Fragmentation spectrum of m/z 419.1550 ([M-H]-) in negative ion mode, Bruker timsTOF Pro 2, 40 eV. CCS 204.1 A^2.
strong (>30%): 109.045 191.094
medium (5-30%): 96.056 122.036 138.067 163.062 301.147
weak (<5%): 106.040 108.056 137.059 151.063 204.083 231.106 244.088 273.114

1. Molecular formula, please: C20H25FN4O3S
2. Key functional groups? amide, tertiary amine, benzene ring, pyrazole, aryl fluoride
3. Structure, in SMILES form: C(=O)(CN(Cc1cccc(F)c1)C1CC1)Nc1cc(C)nn1C1CCS(=O)(=O)C1
